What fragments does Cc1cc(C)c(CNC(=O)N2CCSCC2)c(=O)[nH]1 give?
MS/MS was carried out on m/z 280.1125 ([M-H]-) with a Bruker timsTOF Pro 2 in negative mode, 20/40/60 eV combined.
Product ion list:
85.041 (23), 102.036 (12), 102.039 (41), 122.061 (35), 134.060 (46), 134.064 (10), 145.044 (100), 151.088 (14), 177.065 (22), 280.113 (54)
CCS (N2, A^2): 167.8
